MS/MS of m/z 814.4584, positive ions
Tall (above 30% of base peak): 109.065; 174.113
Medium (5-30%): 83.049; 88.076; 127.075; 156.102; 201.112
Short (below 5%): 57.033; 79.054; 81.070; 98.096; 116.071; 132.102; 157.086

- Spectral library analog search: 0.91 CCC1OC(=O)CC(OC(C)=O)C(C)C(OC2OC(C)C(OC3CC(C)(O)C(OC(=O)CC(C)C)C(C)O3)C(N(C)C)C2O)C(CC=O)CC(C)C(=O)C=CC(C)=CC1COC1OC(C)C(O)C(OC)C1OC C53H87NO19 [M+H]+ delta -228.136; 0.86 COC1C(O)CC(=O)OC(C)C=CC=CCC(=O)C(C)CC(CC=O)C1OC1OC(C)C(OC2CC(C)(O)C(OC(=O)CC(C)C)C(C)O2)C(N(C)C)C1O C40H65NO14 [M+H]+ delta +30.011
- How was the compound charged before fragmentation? [M+H]+
- Molecular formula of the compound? C41H67NO15
- What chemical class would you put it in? Organooxygen compounds / Carbohydrates and carbohydrate conjugates
- Structural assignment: CN(C)C1C(O)C(OC2C(CC=O)CC(C)C(O)C=CC=CCC(C)OC(=O)CC(OC(=O)CC)C2OC)OC(C)C1OC1CC(C)(O)C(OC(=O)CC)C(C)O1
- Exam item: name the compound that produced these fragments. Midecamycin
- Occurs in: Streptomyces mycarofaciens, Streptomyces fradiae
- MS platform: Orbitrap ID-X
- CE: merged NCE 20/30/60
